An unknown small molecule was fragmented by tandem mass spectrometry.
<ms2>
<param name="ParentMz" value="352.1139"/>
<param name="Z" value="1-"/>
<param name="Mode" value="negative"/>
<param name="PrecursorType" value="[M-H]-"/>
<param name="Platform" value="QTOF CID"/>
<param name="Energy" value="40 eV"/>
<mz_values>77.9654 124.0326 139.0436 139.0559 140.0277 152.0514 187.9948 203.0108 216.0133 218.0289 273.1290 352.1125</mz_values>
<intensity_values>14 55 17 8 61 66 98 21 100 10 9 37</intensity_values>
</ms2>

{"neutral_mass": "353.1209", "precursor_ion": "C16H19FN3O3S-", "fragments": "218.0289 C8H9FNO3S-, 216.0133 C8H7FNO3S-, 77.9654 NO2S-", "formula": "C16H20FN3O3S", "rdbe": "8", "groups": "methoxy; sulfonamide; benzene ring; imidazole; aryl fluoride", "smiles": "COc1ccc(S(=O)(=O)NCC2CCc3nccn3C2)c(C)c1F"}
